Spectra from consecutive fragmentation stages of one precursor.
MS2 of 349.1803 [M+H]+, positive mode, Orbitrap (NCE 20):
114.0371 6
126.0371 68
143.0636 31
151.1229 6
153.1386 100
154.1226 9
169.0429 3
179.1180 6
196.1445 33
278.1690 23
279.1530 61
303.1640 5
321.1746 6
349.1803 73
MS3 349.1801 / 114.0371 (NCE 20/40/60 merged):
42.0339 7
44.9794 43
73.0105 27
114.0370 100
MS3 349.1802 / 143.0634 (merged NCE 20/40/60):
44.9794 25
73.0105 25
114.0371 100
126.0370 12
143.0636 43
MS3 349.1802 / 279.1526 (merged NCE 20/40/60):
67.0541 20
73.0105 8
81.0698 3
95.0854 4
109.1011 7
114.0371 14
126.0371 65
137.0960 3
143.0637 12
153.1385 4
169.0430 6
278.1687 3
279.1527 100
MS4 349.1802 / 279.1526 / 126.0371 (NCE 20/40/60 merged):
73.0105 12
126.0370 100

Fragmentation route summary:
C16H25N6OS+, minus C11H17N5O gives C5H8NS+
C16H25N6OS+, minus C10H14N4O gives C6H11N2S+
C16H25N6OS+, minus CH2N4 gives C15H23N2OS+, minus C9H15NO gives C6H8NS+
What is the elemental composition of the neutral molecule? C16H24N6OS. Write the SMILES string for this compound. Cc1csc(CCNC(=O)CC2(Cn3cnnn3)CCCCC2)n1.
